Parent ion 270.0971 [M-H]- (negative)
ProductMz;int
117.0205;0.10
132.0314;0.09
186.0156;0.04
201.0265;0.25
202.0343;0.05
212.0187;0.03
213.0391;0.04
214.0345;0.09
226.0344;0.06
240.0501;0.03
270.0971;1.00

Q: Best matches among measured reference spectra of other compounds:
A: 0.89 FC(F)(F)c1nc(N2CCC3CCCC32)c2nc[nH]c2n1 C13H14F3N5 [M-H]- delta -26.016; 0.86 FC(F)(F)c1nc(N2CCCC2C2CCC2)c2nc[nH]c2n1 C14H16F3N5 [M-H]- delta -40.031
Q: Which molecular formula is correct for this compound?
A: C11H12F3N5
Q: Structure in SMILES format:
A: FC(F)(F)c1nc(N2CCCCC2)c2[nH]cnc2n1
Q: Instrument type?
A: Orbitrap ID-X
Q: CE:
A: merged NCE 20/60
